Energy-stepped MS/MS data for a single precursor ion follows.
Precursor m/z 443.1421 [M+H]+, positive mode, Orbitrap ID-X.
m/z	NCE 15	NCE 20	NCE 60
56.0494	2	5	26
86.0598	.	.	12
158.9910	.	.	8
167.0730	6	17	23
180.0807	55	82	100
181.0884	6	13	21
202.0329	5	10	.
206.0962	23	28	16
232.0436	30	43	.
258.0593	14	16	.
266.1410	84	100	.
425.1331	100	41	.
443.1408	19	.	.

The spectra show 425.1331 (C23H22FN2O3S+) as the strongest signal at low energy, with 180.0807 (C13H10N+) taking its place at high energy.
Formula	C23H23FN2O4S
Smiles	O=S(=O)(c1ccc(F)cc1)N(CCO)CC(O)Cn1c2ccccc2c2ccccc21
